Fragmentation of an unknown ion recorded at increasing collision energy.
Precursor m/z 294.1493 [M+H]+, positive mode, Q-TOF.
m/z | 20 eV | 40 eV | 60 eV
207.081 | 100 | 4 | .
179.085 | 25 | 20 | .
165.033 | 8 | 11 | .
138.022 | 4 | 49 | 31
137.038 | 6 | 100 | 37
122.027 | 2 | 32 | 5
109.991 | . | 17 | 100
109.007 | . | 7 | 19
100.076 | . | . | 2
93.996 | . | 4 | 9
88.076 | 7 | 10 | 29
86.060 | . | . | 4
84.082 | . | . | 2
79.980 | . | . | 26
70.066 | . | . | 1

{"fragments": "207.081 C7H15N2O3S+, 179.085 C6H15N2O2S+, 165.033 C4H9N2O3S+, 138.022 C3H8NO3S+, 137.038 C3H9N2O2S+, 122.027 C3H8NO2S+, 88.076 C4H10NO+, 79.980 H2NO2S+", "formula": "C11H23N3O4S", "smiles": "CCN(CC(=O)NC(C)C)S(=O)(=O)N1CCOCC1"}
